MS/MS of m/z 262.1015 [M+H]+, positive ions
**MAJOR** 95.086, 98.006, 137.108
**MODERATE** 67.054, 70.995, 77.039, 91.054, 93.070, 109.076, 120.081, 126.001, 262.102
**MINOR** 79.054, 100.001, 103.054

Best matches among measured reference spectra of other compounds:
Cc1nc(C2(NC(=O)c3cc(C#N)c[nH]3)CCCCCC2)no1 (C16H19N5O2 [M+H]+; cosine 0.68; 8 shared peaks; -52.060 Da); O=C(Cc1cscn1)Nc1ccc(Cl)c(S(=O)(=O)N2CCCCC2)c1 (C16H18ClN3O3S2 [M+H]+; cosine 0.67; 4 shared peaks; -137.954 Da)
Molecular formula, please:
C13H15N3OS
Canonical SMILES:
c1(Cc2cscn2)nc(C2CCCC3CC32)no1
MS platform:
Bruker timsTOF Pro 2
CE:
20/40/60 eV combined
CCS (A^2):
160.5
